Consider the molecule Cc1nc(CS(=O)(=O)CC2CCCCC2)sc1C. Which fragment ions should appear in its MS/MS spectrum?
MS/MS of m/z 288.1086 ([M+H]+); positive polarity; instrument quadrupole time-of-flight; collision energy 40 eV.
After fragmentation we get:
- Major [30-100%]: 126.038 127.046
- Moderate [5-30%]: 86.020
- Minor [0-5%]: 85.012 87.027 112.022
